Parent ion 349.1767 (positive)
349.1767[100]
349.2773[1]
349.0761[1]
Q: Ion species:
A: [M+H]+
Q: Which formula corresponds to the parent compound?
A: C19H20N6O
Q: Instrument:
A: Orbitrap ID-X
Q: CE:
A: 20% (normalized)
